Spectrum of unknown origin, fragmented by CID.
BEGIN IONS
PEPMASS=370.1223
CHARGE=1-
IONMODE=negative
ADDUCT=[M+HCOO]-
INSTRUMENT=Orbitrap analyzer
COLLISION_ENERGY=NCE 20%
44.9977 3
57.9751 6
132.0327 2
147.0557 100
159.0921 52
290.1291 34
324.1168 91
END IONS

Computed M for [M+HCOO]-: 370.1223 - 44.9982 = 325.1241
26 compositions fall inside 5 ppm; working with C18H19N3OS (-2.4 ppm; RDBE 11).
The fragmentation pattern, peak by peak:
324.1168 C18H18N3OS-, loss of formic acid from the adduct (CH2O2)
159.0921 C10H11N2-, loss of C9H9NO3S
57.9751 CNS-, loss of C18H20N2O3
So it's COc1ccc(NC(=S)NCCc2c[nH]c3ccccc23)cc1, which fits C18H19N3OS.
